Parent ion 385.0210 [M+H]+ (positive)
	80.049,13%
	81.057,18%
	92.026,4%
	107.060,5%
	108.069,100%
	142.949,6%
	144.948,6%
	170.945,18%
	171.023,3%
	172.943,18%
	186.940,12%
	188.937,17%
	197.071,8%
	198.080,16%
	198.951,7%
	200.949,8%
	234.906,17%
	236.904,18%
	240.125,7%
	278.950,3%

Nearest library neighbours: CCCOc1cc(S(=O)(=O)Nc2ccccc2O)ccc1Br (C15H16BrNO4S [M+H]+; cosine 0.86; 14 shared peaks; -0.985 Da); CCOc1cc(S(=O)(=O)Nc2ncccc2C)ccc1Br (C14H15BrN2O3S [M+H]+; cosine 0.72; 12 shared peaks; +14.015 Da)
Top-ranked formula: C15H17BrN2O3S
Label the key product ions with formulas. 234.906 C6H4BrO3S+, 170.945 C6H4BrO+, 108.069 C6H8N2+
Proposed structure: CCCOc1cc(S(=O)(=O)Nc2cccc(C)n2)ccc1Br
Name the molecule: 4-bromo-N-(6-methylpyridin-2-yl)-3-propoxybenzene-1-sulfonamide
Instrument: Bruker timsTOF Pro 2
Energy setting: 40 eV
Collision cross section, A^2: 182.5
